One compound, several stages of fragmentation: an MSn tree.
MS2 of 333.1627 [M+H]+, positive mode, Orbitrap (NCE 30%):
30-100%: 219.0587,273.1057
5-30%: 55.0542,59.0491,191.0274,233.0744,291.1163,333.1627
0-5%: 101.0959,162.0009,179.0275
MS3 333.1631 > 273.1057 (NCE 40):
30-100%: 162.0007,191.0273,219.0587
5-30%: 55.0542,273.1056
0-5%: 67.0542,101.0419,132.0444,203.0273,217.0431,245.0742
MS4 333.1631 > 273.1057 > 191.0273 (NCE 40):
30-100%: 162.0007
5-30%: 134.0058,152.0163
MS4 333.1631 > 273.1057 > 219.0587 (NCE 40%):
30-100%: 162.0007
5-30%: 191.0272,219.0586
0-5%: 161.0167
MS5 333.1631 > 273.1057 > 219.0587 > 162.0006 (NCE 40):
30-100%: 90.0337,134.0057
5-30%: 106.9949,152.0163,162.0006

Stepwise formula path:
C18H25N2O2S+ -(C3H8O)-> C15H17N2OS+ -(C6H10)-> C9H7N2OS+
C18H25N2O2S+ -(C3H8O)-> C15H17N2OS+ -(C4H6)-> C11H11N2OS+ -(C3H7N)-> C8H4NOS+
FORMULA: C18H24N2O2S
SMILES: CC(C)OCCCn1c(SCC2CC2)nc2ccccc2c1=O
